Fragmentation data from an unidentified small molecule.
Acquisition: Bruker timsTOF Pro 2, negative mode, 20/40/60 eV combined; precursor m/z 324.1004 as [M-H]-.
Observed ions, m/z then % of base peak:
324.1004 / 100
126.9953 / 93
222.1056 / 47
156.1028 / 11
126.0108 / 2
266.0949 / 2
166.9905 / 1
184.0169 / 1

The [M-H]- assignment implies a neutral mass of 324.1004 + 1.0073 = 325.1077 Da.
Accurate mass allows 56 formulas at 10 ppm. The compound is C16H20ClNO4 (-1.3 ppm, 7 rings plus double bonds).
Peak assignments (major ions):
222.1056 C13H17ClN-, loss of C3H2O4
156.1028 C8H14NO2-, loss of C8H5ClO2
126.9953 C6H4ClO-, loss of C10H15NO3
Matched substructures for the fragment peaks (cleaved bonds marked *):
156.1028 *N1CCCC(CC(=O)O)CC1
126.9953 *Oc1ccc(Cl)cc1
So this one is 2-{1-[2-(4-chlorophenoxy)acetyl]azepan-4-yl}acetic acid, C16H20ClNO4, with SMILES O=C(O)CC1CCCN(C(=O)COc2ccc(Cl)cc2)CC1.
